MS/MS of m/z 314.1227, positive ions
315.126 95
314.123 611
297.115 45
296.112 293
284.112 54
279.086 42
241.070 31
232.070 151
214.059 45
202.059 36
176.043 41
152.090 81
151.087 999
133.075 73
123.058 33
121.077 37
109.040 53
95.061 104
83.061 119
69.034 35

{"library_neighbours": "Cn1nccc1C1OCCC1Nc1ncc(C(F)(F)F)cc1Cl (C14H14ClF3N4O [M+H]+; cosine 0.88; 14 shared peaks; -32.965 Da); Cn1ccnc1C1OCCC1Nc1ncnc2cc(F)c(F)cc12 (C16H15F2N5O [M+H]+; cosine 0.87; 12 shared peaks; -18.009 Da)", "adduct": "[M+H]+", "candidate_formulas": "C13H14F3N5O (+1.2 ppm), C18H19NO2S (+5.7 ppm), C12H24FNO3S2 (-8.8 ppm); 38 CHNOPSFCl formulas within 10 ppm", "formula": "C13H14F3N5O", "fragments": "296.112 C13H13F3N5+, 232.070 C9H9F3N3O+, 151.087 C8H11N2O+", "smiles": "Cn1nccc1C1OCCC1Nc1ccc(C(F)(F)F)nn1", "name": "N-[(2S,3S)-2-(1-methyl-1H-pyrazol-5-yl)oxolan-3-yl]-6-(trifluoromethyl)pyridazin-3-amine", "instrument": "Bruker timsTOF Pro 2", "collision_energy": "stepped 20/40/60 eV", "ccs": "165.8"}
